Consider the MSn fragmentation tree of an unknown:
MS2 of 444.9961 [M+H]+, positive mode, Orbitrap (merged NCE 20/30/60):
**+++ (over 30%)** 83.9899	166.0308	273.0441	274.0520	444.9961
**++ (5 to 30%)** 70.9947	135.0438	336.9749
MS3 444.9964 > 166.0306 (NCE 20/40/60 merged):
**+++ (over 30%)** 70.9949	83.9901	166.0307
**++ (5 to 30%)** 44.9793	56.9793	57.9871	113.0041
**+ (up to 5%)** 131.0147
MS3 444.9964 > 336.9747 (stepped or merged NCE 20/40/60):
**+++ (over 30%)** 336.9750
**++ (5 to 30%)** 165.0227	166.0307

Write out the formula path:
C18H14BrN4O3S+ -(C12H8BrO3)-> C6H6N4S+
C18H14BrN4O3S+ -(C6H4O2)-> C12H10BrN4OS+
FORMULA	C18H13BrN4O3S
SMILES	Brc1ccc(OCc2nnc3sc(C4COc5ccccc5O4)nn23)cc1
NAME	4-bromophenyl [6-(2,3-dihydro-1,4-benzodioxin-2-yl)[1,2,4]triazolo[3,4-b][1,3,4]thiadiazol-3-yl]methyl ether
